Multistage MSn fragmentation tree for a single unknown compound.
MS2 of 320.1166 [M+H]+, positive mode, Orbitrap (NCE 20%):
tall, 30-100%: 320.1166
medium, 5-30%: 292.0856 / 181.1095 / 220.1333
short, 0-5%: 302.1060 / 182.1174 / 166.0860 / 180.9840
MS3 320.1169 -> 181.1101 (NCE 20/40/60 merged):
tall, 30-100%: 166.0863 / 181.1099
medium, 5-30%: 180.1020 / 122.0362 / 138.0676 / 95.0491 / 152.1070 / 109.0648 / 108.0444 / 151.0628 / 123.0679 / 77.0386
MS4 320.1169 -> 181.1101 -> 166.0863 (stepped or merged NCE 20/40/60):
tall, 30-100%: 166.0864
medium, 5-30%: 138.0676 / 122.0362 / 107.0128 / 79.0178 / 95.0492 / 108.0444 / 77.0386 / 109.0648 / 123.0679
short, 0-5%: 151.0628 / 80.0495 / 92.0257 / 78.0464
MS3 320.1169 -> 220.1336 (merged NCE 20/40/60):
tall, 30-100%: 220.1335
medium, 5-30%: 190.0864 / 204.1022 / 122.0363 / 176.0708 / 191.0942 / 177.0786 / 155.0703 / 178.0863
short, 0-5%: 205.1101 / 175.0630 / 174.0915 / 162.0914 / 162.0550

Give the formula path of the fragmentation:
C13H22NO6S+ -(C3H7O4S)-> C10H15NO2+ -(CH3)-> C9H12NO2+
C13H22NO6S+ -(H4O4S)-> C13H18NO2+
What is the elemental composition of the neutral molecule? C13H21NO6S
Structural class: Benzenoids > Benzene and substituted derivatives > Methoxybenzenes
What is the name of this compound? DAOS
Can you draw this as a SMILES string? CCN(CC(O)CS(=O)(=O)O)c1cc(OC)cc(OC)c1
